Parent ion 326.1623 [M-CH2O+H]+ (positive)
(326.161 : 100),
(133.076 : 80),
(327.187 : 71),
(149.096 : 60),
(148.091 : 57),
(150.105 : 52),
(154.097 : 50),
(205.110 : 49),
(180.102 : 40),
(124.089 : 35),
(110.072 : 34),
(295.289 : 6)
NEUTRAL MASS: 355.1644
FORMULA: C18H21N5O3
PRECURSOR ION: C17H20N5O2+
SMILES: COc1cccc2c(C(=O)NC3CCOC3c3cnn(C)c3C)n[nH]c12
INSTRUMENT: Bruker timsTOF Pro 2
COLLISION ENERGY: 20/40/60 eV combined
CCS: 177.8
